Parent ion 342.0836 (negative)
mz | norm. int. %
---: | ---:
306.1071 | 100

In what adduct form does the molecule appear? [M+Cl]-. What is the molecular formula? C12H16F3N3O3. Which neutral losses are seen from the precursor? ClH (hydrogen chloride) to 306.1071. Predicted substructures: amide, alcohol, pyrazole, trifluoromethyl. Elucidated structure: Cc1c(C(=O)NC2(CCO)CCOC2)n[nH]c1C(F)(F)F. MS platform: Orbitrap ID-X. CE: NCE 20%.
